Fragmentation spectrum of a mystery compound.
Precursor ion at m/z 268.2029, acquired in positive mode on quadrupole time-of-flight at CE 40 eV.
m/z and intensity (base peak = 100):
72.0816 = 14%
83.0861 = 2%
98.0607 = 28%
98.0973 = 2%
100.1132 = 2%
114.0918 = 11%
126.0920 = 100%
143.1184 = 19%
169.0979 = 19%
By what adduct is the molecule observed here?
[M+H]+
What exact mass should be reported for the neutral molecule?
267.1947
Assign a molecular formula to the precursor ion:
C14H26N3O2+
Precursor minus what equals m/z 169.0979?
C6H13N
Formula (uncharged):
C14H25N3O2
Molecular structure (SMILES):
O=C(NCCC(=O)N1CCCC1)NC1CCCCC1
